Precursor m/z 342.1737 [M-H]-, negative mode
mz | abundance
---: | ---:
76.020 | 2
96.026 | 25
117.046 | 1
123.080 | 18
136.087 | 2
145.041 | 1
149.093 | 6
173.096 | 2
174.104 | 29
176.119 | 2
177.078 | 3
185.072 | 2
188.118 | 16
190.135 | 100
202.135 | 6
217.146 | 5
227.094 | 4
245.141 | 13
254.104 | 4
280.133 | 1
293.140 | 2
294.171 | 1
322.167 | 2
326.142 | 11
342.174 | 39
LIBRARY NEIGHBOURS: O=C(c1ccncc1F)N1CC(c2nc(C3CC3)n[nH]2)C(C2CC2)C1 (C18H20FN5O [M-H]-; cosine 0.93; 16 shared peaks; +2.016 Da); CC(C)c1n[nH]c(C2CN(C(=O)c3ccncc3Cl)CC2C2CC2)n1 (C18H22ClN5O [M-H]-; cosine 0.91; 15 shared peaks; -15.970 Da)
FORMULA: C18H22FN5O
PRECURSOR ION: C18H21FN5O-
FRAGMENTS: 326.142 C17H17FN5O-; 245.141 C13H17N4O-; 202.135 C12H16N3-; 190.135 C11H16N3-; 188.118 C11H14N3-; 174.104 C10H12N3-; 123.080 C8H11O-; 96.026 C5H3FN-
SMILES: CC(C)c1n[nH]c(C2CN(C(=O)c3ccncc3F)CC2C2CC2)n1
INSTRUMENT: Bruker timsTOF Pro 2
COLLISION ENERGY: 40 eV
CCS: 186.6
